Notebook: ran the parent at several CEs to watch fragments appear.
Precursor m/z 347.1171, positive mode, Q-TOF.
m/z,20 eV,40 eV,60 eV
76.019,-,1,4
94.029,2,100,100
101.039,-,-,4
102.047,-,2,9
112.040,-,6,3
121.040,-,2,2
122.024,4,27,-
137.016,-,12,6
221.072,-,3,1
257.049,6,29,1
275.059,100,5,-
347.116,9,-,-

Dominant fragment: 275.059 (C14H12ClN2O2+) at low energy, 94.029 (C5H4NO+) at high energy.
Which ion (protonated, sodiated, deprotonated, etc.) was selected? [M+H]+. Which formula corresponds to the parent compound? C18H19ClN2O3. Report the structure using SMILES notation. c1ccc(Cl)cc1C1CN(C(=O)c2cc(O)ccn2)C(C)(C)CO1.
